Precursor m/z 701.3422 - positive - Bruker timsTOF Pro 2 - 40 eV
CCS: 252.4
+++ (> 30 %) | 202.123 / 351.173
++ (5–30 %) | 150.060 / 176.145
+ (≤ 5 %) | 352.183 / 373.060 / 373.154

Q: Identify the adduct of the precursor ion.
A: [2M+H]+
Q: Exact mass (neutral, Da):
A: 350.1664
Q: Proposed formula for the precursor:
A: C36H53N4O6S2+
Q: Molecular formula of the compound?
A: C18H26N2O3S
Q: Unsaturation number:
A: 7
Q: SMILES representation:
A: c1ccc(CC2CCCCN2C(=O)NC2CCCS(=O)(=O)C2)cc1
